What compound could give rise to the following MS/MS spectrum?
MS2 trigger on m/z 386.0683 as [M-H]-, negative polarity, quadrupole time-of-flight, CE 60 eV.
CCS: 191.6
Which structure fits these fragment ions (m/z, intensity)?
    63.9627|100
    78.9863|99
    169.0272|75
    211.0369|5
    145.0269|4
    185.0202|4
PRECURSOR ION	C17H15F3NO4S-
FORMULA	C17H16F3NO4S
RDBE	9
GROUPS	amide, benzene ring, furan, trifluoromethyl
SMILES	CC1(NC(=O)c2ccc(-c3cccc(C(F)(F)F)c3)o2)CCS(=O)(=O)C1
